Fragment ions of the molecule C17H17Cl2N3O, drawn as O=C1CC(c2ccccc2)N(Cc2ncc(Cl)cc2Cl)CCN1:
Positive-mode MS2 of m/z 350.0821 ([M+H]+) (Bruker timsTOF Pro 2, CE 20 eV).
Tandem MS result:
# abundant (>30%)
174.092 [C11H12NO+]	246.020 [C9H10Cl2N3O+]	350.083 [C17H18Cl2N3O+]
# less abundant (5-30%)
159.972 [C6H4Cl2N+]	332.072 [C17H16Cl2N3+]	333.057 [C17H15Cl2N2O+]
# low abundance (<5%)
131.050 [C9H7O+]	203.015 [C8H9Cl2N2+]	220.042 [C8H12Cl2N3+]	244.041 [C10H12Cl2N3+]	245.025 [C10H11Cl2N2O+]	308.072 [C15H16Cl2N3+]
